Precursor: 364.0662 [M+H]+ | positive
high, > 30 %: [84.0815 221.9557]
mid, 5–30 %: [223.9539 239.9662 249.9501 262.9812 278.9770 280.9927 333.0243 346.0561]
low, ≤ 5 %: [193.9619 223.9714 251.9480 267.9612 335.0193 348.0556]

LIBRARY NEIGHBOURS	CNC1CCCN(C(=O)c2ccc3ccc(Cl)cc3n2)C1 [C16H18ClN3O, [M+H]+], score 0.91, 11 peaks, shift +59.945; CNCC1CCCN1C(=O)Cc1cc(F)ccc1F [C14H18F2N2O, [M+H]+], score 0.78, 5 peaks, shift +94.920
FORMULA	C16H18BrN3O2
DIAGNOSTIC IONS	84.0815 = tetrahydropyridinium (piperidine type)
RDBE	9
GROUPS	amide; secondary amine; benzene ring; pyridine; piperidine; aryl bromide
SMILES	C1CCC(NC)CN1C(=O)c1cc(=O)c2cc(Br)ccc2[nH]1
NAME	6-bromo-2-[3-(methylamino)piperidine-1-carbonyl]-1,4-dihydroquinolin-4-one
INSTRUMENT	Bruker timsTOF Pro 2
COLLISION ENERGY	40 eV
CCS	176.5
